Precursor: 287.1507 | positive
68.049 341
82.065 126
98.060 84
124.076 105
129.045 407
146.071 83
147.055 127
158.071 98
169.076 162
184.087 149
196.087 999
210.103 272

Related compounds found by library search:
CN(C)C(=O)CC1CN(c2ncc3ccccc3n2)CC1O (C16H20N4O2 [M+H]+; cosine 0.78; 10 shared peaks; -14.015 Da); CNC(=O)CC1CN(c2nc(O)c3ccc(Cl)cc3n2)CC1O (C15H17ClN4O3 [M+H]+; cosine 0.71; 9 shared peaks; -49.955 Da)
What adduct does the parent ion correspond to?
[M+H]+
Possible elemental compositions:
C15H18N4O2 (+1.6 ppm), C10H21F3N4S (-1.7 ppm), C11H23FO7 (+2.2 ppm), C12H22ClF3N2 (+3.7 ppm), C14H23ClN2O2 (-4.8 ppm); 12 CHNOPSFCl formulas within 5 ppm
Molecular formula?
C15H18N4O2
Anyone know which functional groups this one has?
amide; alcohol; benzene ring; pyrrolidine; pyrimidine
Connectivity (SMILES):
c1(N2CC(O)C(CC(=O)NC)C2)ncc2ccccc2n1
Instrument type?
Orbitrap ID-X
Energy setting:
NCE 60
